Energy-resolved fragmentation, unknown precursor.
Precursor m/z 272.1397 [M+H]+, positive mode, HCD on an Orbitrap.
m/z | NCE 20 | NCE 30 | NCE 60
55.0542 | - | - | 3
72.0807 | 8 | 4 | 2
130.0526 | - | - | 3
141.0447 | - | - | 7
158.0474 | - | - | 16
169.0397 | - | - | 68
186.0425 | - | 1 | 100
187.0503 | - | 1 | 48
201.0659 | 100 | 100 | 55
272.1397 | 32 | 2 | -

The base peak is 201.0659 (C11H9N2O2+) when the collision energy is low and 186.0425 (C10H6N2O2+) when it is high.
Give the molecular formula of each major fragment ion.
201.0659 C11H9N2O2+, 187.0503 C10H7N2O2+, 186.0425 C10H6N2O2+, 169.0397 C10H5N2O+, 158.0474 C9H6N2O+
Empirical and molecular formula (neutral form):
C15H17N3O2
Structure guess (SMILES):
COc1ccc2cc(NC(=O)N3CCCC3)ccc2n1
